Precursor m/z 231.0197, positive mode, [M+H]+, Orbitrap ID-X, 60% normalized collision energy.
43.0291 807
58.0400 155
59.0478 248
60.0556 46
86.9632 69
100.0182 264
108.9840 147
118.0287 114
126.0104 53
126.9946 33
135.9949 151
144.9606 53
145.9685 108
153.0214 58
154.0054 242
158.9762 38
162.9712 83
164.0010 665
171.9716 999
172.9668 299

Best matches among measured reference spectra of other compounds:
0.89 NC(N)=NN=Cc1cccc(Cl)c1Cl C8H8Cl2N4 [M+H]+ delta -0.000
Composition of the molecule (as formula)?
C8H8Cl2N4
What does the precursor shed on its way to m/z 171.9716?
CH5N3
Suggested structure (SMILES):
N(N=Cc1c(Cl)cccc1Cl)=C(N)N
State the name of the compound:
guanabenz
